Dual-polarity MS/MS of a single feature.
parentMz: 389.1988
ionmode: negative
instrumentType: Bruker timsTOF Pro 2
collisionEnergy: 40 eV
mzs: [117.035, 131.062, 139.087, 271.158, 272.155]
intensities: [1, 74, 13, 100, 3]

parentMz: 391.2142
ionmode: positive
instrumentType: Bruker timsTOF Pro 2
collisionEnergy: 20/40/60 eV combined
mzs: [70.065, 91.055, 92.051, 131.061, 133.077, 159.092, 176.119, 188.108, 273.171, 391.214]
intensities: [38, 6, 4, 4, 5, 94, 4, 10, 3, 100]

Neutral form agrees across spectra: 390.2061 from 389.1988 as [M-H]-, 390.2069 from 391.2142 as [M+H]+.
What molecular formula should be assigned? C23H26N4O2. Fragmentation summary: from the [M-H]- precursor, 271.158 C15H19N4O-, 139.087 C7H11N2O-, 131.062 C8H7N2-. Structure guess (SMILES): CC(NC(=O)C1CCCN1C(=O)Cc1ccccc1)c1nc2ccccc2n1C. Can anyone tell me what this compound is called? N-[1-(1-methyl-1H-1,3-benzodiazol-2-yl)ethyl]-1-(2-phenylacetyl)pyrrolidine-2-carboxamide.
